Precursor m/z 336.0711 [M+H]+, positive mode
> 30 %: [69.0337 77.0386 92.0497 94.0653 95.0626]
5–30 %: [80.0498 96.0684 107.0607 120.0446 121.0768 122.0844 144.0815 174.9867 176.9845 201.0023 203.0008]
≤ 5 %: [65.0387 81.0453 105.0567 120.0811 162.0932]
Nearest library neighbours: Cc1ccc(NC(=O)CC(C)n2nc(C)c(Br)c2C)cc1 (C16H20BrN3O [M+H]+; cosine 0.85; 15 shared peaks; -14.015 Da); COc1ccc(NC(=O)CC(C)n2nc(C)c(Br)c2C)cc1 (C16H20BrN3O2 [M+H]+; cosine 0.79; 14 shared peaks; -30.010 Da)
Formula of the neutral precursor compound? C15H18BrN3O
Assign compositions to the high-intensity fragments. 94.0653 C6H8N+; 77.0386 C6H5+; 69.0337 C4H5O+
Which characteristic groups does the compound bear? amide, benzene ring, pyrazole, aryl bromide
Suggested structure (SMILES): Cc1nn(C(C)CC(=O)Nc2ccccc2)c(C)c1Br
Which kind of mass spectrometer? Bruker timsTOF Pro 2
Energy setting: 60 eV
CCS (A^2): 172.7
